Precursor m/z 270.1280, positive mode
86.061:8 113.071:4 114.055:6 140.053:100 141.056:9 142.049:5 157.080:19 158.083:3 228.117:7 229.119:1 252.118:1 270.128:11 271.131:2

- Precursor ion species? [M+H]+
- Neutral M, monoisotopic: 269.1198
- Elemental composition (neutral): C12H19N3O2S
- Which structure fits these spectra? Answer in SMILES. CCc1csc(C(C)NC(=O)C(C)NC(C)=O)n1
- Instrument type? Bruker timsTOF Pro 2
- CE: 20 eV
- Collision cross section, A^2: 157.6
